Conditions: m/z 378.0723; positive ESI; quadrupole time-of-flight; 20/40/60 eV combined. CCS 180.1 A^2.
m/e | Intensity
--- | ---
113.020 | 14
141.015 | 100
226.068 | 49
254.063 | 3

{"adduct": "[M+H]+", "neutral_mass": "377.0646", "formula": "C17H13F2N3O3S", "precursor_ion": "C17H14F2N3O3S+", "rdbe": "12", "groups": "amide, benzene ring, morpholine, thiophene, aryl fluoride", "smiles": "O=C(c1cccc(F)c1F)N1CCOCC1c1nc(-c2cccs2)no1"}
